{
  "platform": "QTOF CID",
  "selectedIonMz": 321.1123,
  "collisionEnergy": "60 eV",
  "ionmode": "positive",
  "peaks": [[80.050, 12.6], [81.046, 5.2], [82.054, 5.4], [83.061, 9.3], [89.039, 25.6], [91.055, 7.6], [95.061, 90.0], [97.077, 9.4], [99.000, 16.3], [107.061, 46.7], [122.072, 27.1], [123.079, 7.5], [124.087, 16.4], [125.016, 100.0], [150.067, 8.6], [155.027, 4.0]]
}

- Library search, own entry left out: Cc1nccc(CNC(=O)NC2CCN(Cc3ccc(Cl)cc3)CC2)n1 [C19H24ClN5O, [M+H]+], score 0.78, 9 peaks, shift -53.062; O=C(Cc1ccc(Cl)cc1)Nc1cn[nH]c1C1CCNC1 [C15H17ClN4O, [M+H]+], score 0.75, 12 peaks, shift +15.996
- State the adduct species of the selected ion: [M+H]+
- Neutral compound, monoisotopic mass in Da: 320.1040
- Formula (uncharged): C15H17ClN4O2
- What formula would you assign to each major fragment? 125.016 C7H6Cl+, 122.072 C6H8N3+, 107.061 C6H7N2+, 95.061 C5H7N2+, 89.039 C7H5+
- Determine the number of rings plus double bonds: 9
- Can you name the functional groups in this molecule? methoxy; urea; benzene ring; pyrimidine; aryl chloride
- Assigned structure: COc1cccc(Cl)c1CNC(=O)NCc1ccnc(C)n1
